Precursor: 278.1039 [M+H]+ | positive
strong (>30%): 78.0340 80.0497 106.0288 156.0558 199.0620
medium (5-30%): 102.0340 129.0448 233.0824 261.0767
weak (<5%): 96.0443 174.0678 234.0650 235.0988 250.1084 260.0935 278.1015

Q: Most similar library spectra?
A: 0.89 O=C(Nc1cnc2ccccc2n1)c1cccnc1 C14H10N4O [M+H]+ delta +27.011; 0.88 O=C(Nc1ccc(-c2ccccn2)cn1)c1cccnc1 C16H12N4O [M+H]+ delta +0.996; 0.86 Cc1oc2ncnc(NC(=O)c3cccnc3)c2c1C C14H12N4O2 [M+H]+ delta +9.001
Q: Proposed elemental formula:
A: C15H11N5O
Q: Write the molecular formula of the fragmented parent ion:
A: C15H12N5O+
Q: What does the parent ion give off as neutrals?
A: H3N (ammonia) to 261.0767; H2O (water) to 260.0935; CO (carbon monoxide) to 250.1084
Q: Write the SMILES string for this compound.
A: O=C(Nc1ccc(-c2cncnc2)cn1)c1cccnc1
Q: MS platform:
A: Bruker timsTOF Pro 2
Q: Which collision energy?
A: 40 eV
Q: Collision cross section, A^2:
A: 169.1
